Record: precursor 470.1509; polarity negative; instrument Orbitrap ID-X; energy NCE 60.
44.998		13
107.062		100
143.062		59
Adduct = [M+HCOO]-
Candidate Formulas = C21H23N5O3S (+1.3 ppm), C19H28N3O4PS (-2.6 ppm), C13H27N7O5S2 (+2.8 ppm), C15H26Cl2FN7O2 (+4.2 ppm); 91 CHNOPSFCl formulas within 5 ppm
Formula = C21H23N5O3S
Precursor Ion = C22H24N5O5S-
Groups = amide; sulfonamide; benzene ring; pyridine; piperidine; pyrazole
Smiles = Cc1ccc(NC(=O)C2CCCN(S(=O)(=O)c3cnn(-c4ccccc4)c3)C2)nc1
